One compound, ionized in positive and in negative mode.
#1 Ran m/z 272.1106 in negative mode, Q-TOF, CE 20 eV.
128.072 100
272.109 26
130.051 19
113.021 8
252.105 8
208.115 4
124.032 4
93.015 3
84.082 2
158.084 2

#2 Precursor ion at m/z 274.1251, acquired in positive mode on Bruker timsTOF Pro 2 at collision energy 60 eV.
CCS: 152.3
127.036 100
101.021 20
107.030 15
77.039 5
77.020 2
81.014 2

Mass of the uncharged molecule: 273.1179 from 272.1106 as [M-H]-, 273.1178 from 274.1251 as [M+H]+.
{"formula": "C13H17F2NO3", "fragments": "from the [M+H]+ precursor, 127.036 C7H5F2+; 77.039 C6H5+", "smiles": "CCN(Cc1c(F)cccc1F)CC(C)(O)C(=O)O"}
